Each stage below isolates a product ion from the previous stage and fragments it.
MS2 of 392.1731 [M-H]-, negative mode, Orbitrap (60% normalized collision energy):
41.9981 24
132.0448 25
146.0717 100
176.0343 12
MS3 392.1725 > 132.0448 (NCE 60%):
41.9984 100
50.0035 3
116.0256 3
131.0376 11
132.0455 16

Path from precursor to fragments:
C21H22N5O3- -(C13H16N4O2)-> C8H6NO-
Molecular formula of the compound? C21H23N5O3. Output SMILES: Cc1c(NC(=O)c2cnc3c(c2)c(C)nn3C)cccc1C(=O)N1CCOCC1.
